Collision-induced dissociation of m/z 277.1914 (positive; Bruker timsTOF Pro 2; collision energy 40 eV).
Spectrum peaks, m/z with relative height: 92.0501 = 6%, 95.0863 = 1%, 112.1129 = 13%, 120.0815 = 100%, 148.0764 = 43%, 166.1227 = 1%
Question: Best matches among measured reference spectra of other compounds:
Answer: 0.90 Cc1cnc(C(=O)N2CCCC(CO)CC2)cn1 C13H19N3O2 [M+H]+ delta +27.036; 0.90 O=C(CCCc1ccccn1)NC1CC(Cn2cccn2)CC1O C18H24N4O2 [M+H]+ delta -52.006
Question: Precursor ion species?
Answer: [M+H]+
Question: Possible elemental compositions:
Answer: C16H24N2O2 (+1.3 ppm), C14H29O3P (-4.7 ppm), C15H29ClO2 (-5.4 ppm); 7 CHNOPSFCl formulas within 10 ppm
Question: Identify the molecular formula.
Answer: C16H24N2O2
Question: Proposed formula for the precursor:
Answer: C16H25N2O2+
Question: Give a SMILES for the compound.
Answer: CC(C)(O)C1CCCN1C(=O)CCCc1ccccn1
